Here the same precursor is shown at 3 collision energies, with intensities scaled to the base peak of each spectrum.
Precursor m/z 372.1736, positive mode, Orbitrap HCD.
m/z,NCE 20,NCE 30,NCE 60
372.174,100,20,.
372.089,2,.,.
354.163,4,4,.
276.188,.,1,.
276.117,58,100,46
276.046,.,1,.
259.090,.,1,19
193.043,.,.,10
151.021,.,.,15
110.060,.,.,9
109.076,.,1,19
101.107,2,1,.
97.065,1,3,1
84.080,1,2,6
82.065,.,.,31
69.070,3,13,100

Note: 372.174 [C20H26N3O2S+] is the top peak at low CE, replaced by 69.070 [C5H9+] once the energy is high.
Precursor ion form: [M+H]+
Propose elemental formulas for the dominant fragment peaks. 276.117 C14H18N3OS+; 259.090 C14H15N2OS+; 193.043 C9H9N2OS+; 82.065 C5H8N+; 69.070 C5H9+
Which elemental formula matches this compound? C20H25N3O2S
Structure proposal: COc1ccccc1-c1nnc(C2CCN(C(=O)C3CCCC3)CC2)s1
